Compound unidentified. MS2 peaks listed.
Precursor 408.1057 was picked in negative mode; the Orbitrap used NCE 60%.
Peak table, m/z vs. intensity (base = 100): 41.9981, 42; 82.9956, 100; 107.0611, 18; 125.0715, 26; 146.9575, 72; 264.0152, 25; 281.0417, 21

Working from [M-H]-: M = 408.1057 + 1.0073 = 409.1130 Da.
Neutral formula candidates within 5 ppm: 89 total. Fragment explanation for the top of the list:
C18H23N3O4S2 -0.1 ppm, 100%
C16H23ClF2N3O3P -0.9 ppm, 92%
C13H24ClN7O2S2 +2.0 ppm, 100%
Candidate C18H23N3O4S2 preferred (-0.1 ppm, RDBE 9); candidates such as C13H24ClN7O2S2 achieve the same coverage only with more heteroatom kinds.
Taking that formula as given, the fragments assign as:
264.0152 C12H10NO2S2-, loss of C6H12N2O2
146.9575 C4H3O2S2-, loss of C14H19N3O2
125.0715 C6H9N2O-, loss of C12H13NO3S2
82.9956 C4H3S-, loss of C14H19N3O4S
41.9981 CNO-, loss of C17H22N2O3S2; cyanate
These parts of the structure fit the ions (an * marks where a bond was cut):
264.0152 *C(C)c1ccccc1NS(=O)(=O)c1cccs1
146.9575 *S(=O)(=O)c1cccs1
82.9956 *c1cccs1
These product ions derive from CC(NC(=O)CCCCC(N)=O)c1ccccc1NS(=O)(=O)c1cccs1, molecular formula C18H23N3O4S2.
